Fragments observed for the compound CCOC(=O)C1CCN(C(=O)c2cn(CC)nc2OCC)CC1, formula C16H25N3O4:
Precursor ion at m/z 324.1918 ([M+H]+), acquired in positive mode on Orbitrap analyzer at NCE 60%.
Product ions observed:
strong (>30%): 111.0186 139.0500 [C6H7N2O2+] 157.0605
medium (5-30%): 167.0814 [C8H11N2O2+]
weak (<5%): 129.0291 139.0862 [C7H11N2O+]
